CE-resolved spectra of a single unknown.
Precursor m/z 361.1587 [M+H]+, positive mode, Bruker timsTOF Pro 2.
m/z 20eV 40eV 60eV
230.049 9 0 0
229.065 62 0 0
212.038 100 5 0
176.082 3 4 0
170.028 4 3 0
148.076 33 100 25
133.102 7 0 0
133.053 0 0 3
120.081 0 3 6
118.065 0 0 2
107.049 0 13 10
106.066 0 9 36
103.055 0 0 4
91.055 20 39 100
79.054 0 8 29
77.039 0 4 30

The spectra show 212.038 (C9H10NO3S+) as the strongest signal at low energy, with 91.055 (C7H7+) taking its place at high energy.
Which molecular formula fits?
C19H24N2O3S
Proposed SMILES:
c1ccccc1CCC(C)NS(=O)(=O)c1ccc(C)c(NC(C)=O)c1
